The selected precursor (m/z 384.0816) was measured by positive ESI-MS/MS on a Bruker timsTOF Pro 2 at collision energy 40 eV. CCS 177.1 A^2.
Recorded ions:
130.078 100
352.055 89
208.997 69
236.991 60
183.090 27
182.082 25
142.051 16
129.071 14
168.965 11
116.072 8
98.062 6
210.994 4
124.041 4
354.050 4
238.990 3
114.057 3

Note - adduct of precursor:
[M+H]+
exact_mass_neutral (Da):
383.0732
Molecular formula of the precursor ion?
C17H23BrNO4+
Interpreted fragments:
352.055 C16H19BrNO3+, 236.991 C11H10BrO+, 208.997 C10H10Br+, 183.090 C9H13NO3+, 182.082 C9H12NO3+, 168.965 C7H6Br+, 142.051 C6H8NO3+, 116.072 C5H10NO2+
Fragment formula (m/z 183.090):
C9H13NO3+
Which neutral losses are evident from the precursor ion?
CH4O (methanol) to 352.055
Assigned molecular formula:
C17H22BrNO4
Degree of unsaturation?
7
What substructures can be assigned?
carboxylic acid, amide, methoxy, benzene ring, pyrrolidine, aryl bromide
Annotation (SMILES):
COCCC(Cc1cccc(Br)c1)C(=O)N1CCC(C(=O)O)C1
